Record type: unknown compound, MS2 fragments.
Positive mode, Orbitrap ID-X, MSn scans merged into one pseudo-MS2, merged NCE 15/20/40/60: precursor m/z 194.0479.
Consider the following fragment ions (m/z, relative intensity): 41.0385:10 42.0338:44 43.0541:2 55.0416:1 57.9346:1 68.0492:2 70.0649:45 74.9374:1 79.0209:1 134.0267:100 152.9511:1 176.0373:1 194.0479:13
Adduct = [M+H]+
Neutral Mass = 193.0409
Formula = C6H11NO4S
Groups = carboxylic acid, sulfonamide
Smiles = O=C(O)CCN1CCCS1(=O)=O
